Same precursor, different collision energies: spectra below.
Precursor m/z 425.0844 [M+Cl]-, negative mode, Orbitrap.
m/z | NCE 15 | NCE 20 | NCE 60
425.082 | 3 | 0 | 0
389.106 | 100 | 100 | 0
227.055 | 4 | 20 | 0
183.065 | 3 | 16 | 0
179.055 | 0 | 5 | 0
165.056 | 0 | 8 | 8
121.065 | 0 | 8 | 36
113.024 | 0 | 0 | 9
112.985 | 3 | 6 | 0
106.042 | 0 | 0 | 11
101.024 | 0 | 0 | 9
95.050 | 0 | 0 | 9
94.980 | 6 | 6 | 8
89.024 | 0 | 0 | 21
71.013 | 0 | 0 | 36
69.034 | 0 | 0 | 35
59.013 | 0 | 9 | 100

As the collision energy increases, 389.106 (C16H21O11-) gives way to 59.013 (C2H3O2-) as the dominant ion.
Q: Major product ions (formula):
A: 389.106 C16H21O11-; 227.055 C10H11O6-; 183.065 C9H11O4-; 121.065 C8H9O-; 106.042 C7H6O-; 89.024 C3H5O3-; 71.013 C3H3O2-; 69.034 C4H5O-
Q: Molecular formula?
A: C16H22O11
Q: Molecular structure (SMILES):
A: CC1OC(=O)CC2C(C(=O)O)=COC(OC3OC(CO)C(O)C(O)C3O)C12
Q: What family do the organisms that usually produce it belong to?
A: Oleaceae
